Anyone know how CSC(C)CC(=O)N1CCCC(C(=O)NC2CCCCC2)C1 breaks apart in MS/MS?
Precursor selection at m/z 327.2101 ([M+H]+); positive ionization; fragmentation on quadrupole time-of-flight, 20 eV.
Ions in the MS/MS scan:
111.0925:11 112.0765:3 180.1028:4 193.1709:13 211.1810:84 227.1218:4 228.1059:3 237.1604:3 279.2081:32 327.2106:100
CCS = 180.8
